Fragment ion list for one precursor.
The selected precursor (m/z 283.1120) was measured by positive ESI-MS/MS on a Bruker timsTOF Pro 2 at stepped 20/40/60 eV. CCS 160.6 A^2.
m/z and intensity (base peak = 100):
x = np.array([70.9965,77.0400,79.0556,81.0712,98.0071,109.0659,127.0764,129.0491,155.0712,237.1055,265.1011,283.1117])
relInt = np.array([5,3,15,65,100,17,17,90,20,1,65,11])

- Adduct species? [M+H]+
- What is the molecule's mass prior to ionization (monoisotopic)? 282.1038
- State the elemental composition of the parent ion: C13H19N2O3S+
- Fragmentation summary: 129.0491 C5H9N2S+, 98.0071 C4H4NS+, 81.0712 C6H9+
- Which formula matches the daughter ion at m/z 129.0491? C5H9N2S+
- what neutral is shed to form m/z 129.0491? C8H10O3
- What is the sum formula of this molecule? C13H18N2O3S
- Double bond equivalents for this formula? 6
- Moieties: carboxylic acid, amide, thiazole
- Putative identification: 3-{methyl[(1,3-thiazol-4-yl)methyl]carbamoyl}cyclohexane-1-carboxylic acid
- Write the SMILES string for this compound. CN(Cc1cscn1)C(=O)C1CCCC(C(=O)O)C1
